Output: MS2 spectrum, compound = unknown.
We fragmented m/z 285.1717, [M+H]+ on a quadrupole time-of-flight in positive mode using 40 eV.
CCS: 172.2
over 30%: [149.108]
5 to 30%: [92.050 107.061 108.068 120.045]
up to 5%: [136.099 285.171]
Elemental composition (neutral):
C16H20N4O
Translate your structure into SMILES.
C(=O)(NCCc1cn2c(n1)CCCC2)c1ccc(C)nc1
